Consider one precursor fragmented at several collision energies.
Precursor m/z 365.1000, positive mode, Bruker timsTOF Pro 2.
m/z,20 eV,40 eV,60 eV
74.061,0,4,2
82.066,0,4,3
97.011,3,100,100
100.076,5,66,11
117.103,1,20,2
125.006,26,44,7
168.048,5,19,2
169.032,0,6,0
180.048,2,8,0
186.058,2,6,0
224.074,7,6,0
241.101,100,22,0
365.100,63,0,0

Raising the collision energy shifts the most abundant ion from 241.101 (C11H17N2O2S+) to 97.011 (C5H5S+).
Adduct	[M+H]+
Fragments	241.101 C11H17N2O2S+; 168.048 C8H10NOS+; 125.006 C6H5OS+; 117.103 C5H13N2O+; 100.076 C5H10NO+; 97.011 C5H5S+
Formula	C17H20N2O3S2
Smiles	O=C(Cc1cccs1)NCC1CN(C(=O)Cc2cccs2)CCO1
